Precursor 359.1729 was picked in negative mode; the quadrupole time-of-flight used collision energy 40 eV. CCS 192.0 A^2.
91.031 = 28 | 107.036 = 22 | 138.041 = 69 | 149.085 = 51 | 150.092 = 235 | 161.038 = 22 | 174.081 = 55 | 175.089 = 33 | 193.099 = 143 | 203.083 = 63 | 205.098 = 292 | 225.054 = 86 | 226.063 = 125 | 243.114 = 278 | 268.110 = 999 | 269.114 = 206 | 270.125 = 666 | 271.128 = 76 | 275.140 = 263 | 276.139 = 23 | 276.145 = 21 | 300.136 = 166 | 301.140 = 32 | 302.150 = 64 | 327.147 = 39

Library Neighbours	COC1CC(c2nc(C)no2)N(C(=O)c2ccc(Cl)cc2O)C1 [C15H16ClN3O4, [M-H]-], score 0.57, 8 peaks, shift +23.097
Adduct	[M-H]-
Neutral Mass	360.1798
Candidate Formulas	C18H30ClFN2S (-0.1 ppm), C18H24N4O4 (+1.2 ppm), C13H25ClN8O2 (+3.5 ppm), C18H27ClF2N2O (+6.0 ppm), C11H29N4O7P (+7.7 ppm); 58 CHNOPSFCl formulas within 10 ppm
Formula	C18H24N4O4
Rdbe	9
Smiles	COC1CC(c2nnc(C)o2)N(C(=O)c2cc(O)nc(CC(C)C)c2)C1
